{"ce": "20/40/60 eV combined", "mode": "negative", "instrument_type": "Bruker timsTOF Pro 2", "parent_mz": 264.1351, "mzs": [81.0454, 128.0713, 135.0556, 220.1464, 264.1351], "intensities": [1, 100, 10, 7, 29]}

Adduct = [M-H]-
Neutral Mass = 265.1426
Fragments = 220.1464 C12H18N3O-; 135.0556 C7H7N2O-; 128.0713 C6H10NO2-
Formula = C13H19N3O3
Smiles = Cn1nccc1CCC(=O)N1CCCCC1C(=O)O
